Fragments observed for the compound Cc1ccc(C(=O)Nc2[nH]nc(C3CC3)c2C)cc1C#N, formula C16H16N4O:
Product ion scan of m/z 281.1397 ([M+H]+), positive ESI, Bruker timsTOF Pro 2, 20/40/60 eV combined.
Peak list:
281.140 100, 263.130 72, 219.091 3, 144.045 45, 143.060 3, 130.066 6, 119.061 7, 116.050 46, 92.049 4, 91.054 4, 89.039 35, 77.038 7
Ion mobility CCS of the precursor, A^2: 174.4
